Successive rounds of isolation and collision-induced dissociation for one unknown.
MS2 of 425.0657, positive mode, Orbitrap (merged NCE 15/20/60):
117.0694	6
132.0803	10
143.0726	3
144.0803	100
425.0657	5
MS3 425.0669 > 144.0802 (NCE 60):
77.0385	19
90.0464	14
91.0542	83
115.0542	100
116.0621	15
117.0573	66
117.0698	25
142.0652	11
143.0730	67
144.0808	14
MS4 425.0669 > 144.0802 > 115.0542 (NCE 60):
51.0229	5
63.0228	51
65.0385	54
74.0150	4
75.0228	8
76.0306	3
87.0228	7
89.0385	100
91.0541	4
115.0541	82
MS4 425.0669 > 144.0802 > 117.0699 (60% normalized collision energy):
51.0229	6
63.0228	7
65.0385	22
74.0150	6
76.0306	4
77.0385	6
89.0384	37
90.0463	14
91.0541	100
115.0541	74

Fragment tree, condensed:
C18H21N2O4S3+ -(C8H11NO4S3)-> C10H10N+ -(CH3N)-> C9H7+
C18H21N2O4S3+ -(C8H11NO4S3)-> C10H10N+ -(CHN)-> C9H9+
ADDUCT: [M+H]+
FORMULA: C18H20N2O4S3
SMILES: O=S1(=O)CC(NCCc2c[nH]c3ccccc23)C(S(=O)(=O)c2cccs2)C1
